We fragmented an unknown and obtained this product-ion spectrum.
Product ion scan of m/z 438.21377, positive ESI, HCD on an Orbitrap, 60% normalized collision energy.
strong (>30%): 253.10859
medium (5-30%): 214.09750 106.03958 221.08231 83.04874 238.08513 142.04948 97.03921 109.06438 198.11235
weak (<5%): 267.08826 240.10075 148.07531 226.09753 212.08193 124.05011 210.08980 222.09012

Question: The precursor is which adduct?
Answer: [M+H]+
Question: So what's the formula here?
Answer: C23H27N5O4
Question: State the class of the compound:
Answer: Azoles
Question: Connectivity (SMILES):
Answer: C(CNc1c(-c2ccc(OC)cc2)nc2cnccn12)C(=O)N1CCC2(CC1)OCCO2
Question: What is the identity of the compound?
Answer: 1-{1,4-DIOXA-8-AZASPIRO[4.5]DECAN-8-YL}-3-{[2-(4-METHOXYPHENYL)IMIDAZO[1,2-A]PYRAZIN-3-YL]AMINO}PROPAN-1-ONE
